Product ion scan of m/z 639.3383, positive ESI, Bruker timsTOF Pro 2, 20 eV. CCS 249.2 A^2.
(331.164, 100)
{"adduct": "[2M+Na]+", "formula": "C16H24N2O4", "rdbe": "6"}
